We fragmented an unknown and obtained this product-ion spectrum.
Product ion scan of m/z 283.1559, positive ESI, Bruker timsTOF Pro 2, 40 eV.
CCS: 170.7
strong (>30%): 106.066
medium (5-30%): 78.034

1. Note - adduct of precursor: [M+H]+
2. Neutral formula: C16H18N4O
3. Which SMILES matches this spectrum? CCc1nn(CCc2ccccn2)c(=O)c(C#N)c1CC
